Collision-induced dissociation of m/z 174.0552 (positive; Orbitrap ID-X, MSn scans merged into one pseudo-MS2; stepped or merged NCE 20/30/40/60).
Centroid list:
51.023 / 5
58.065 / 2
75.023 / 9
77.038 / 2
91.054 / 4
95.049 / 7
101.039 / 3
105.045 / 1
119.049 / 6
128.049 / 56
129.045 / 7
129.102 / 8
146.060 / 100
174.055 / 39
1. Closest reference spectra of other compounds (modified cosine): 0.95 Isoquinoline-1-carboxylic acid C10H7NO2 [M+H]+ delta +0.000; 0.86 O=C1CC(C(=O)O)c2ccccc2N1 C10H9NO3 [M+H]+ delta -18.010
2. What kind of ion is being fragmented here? [M+H]+
3. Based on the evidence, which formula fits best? C10H7NO2
4. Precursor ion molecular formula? C10H8NO2+
5. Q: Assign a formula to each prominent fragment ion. 146.060 C9H8NO+, 128.049 C9H6N+
6. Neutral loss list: CO (carbon monoxide) to 146.060, CH2O2 (formic acid (or H2O + CO)) to 128.049
7. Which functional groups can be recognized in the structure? carboxylic acid; benzene ring; pyridine
8. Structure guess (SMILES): O=C(O)c1ccc2ccccc2n1
9. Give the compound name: Quinoline-2-carboxylic acid
